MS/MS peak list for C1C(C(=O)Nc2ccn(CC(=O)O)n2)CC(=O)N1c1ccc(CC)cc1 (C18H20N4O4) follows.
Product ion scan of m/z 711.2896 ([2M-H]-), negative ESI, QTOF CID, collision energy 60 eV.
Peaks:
LARGE (30-100%): 231.114; 98.025. MEDIUM (5-30%): 178.063. SMALL (0-5%): 214.087; 150.067.
Ion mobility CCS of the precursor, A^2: 266.1
